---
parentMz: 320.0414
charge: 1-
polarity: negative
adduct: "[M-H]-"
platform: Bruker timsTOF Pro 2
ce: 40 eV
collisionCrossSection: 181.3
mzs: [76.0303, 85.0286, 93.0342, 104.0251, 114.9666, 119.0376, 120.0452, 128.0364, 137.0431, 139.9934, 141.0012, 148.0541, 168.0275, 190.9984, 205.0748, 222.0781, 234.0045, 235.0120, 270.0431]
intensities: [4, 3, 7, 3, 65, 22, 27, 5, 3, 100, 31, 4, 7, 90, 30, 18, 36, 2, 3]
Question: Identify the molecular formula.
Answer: C12H13F2NO5S
Question: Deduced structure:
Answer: CC(CNC(=O)c1ccc(S(=O)(=O)C(F)F)cc1)C(=O)O
